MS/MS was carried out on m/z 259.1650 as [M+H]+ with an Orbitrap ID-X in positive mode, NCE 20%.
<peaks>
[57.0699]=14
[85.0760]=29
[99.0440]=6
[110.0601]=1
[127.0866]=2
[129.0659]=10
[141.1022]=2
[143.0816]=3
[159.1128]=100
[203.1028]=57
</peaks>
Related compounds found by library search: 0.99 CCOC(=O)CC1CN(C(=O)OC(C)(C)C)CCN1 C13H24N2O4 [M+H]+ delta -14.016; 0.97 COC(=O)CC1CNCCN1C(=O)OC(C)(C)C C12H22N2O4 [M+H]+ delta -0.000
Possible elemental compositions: C12H22N2O4 (-0.9 ppm), C13H23FN2S (+4.4 ppm)
Determine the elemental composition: C12H22N2O4
Formula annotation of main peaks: 203.1028 C8H15N2O4+; 159.1128 C7H15N2O2+; 129.0659 C5H9N2O2+; 99.0440 C5H7O2+; 85.0760 C4H9N2+; 57.0699 C4H9+
Which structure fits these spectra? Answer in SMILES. O=C(OC(C)(C)C)N1CCNC(CC(=O)OC)C1
